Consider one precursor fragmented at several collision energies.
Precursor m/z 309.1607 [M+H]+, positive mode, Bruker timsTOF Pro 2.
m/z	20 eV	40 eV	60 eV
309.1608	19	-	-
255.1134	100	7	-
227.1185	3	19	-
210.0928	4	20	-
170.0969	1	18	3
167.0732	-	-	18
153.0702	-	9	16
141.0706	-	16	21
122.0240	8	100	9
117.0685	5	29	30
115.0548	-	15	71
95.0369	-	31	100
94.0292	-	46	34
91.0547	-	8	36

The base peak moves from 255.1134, C15H15N2O2+, at the lowest energy to 95.0369, C5H5NO+, at the highest.
fragments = 255.1134 C15H15N2O2+; 227.1185 C14H15N2O+; 122.0240 C6H4NO2+; 117.0685 C9H9+; 115.0548 C9H7+; 95.0369 C5H5NO+; 94.0292 C5H4NO+; 91.0547 C7H7+
formula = C19H20N2O2
smiles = O=C(NCC1Cc2ccccc21)c1ccnc(OC2CCC2)c1
